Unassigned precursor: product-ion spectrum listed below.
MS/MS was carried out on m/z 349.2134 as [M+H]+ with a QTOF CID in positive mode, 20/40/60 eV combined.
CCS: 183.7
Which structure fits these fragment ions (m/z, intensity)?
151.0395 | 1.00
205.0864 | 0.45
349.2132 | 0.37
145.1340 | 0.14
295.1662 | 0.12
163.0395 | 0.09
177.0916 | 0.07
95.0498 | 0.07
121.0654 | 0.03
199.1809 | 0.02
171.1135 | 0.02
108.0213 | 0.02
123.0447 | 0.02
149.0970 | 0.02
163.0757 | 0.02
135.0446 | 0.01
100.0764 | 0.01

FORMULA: C19H28N2O4
SMILES: COc1ccc(C(=O)N2CCOC(CN(C)C)C2)c(OCC2CC2)c1
